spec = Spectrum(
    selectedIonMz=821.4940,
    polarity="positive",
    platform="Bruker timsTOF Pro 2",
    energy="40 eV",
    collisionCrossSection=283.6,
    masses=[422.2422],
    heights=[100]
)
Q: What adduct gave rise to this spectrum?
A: [2M+Na]+
Q: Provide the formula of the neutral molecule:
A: C23H33N3O3
Q: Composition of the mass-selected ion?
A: C46H66N6NaO6+
